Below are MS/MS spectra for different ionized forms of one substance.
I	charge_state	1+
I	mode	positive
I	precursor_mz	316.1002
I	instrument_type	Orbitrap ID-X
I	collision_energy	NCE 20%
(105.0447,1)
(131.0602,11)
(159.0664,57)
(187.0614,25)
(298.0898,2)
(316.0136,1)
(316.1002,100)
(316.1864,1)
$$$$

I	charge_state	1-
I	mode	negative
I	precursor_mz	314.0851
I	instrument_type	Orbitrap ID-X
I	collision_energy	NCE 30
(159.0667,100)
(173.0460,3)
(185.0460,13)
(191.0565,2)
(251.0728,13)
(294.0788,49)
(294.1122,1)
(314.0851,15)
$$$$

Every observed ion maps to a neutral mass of 315.0929 from 316.1002 as [M+H]+; 315.0924 from 314.0851 as [M-H]-.
Formula	C15H11F2N5O
Fragments	from the [M-H]- precursor, 294.0788 C15H9FN5O-; 185.0460 C9H5N4O-; 159.0667 C8H7N4-
Name	N-(2,5-DIFLUOROPHENYL)-2-[3-(PYRIDIN-2-YL)-1H-1,2,4-TRIAZOL-5-YL]ACETAMIDE
Smiles	O=C(Cc1nc(-c2ccccn2)n[nH]1)Nc1cc(F)ccc1F
